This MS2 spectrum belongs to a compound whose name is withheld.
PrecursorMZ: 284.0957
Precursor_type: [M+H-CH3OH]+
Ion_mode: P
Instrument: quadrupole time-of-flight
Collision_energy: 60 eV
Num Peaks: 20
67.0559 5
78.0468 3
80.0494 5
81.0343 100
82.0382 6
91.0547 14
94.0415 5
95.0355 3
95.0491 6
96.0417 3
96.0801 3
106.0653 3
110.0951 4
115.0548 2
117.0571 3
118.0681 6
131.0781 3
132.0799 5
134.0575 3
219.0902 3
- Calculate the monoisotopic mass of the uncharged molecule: 315.1140
- What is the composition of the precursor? C13H18NO4S+
- Label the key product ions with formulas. 118.0681 C5H12NS+; 95.0491 C6H7O+; 81.0343 C5H5O+
- Assignment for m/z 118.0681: C5H12NS+
- From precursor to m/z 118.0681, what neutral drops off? C8H6O4
- Based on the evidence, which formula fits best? C14H21NO5S
- Unsaturation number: 5
- Annotation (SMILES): COCc1ccc(C(=O)N2CCC(C)(C)S(=O)(=O)CC2)o1
